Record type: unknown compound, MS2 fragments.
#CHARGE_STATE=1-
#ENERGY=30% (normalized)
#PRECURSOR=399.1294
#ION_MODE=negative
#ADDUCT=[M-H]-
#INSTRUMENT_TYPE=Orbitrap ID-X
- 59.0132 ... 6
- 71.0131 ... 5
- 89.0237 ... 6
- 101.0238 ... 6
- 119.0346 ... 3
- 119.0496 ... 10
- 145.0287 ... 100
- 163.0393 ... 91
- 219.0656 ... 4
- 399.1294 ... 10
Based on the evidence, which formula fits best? C18H24O10. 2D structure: O=C(C=Cc1ccc(O)cc1)OC(CO)COC1OC(CO)C(O)C(O)C1O. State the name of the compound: Regaloside H. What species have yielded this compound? Lilium pensylvanicum, Lilium mackliniae, Lilium auratum.
